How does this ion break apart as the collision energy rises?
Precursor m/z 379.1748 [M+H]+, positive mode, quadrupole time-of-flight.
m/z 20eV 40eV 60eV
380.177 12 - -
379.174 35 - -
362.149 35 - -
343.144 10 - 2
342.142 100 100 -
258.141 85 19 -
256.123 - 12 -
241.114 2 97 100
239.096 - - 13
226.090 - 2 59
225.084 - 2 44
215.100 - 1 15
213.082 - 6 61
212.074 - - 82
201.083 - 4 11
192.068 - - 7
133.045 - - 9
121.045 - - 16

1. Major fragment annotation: 362.149 C19H19F3N3O+; 342.142 C19H18F2N3O+; 258.141 C15H17FN3+; 256.123 C15H15FN3+; 239.096 C15H12FN2+; 226.090 C14H11FN2+; 213.082 C13H10FN2+; 212.074 C13H9FN2+
2. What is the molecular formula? C19H21F3N4O
3. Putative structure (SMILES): NCC(F)(F)CC(=O)N1CCC(c2nccc(-c3ccc(F)cc3)n2)CC1
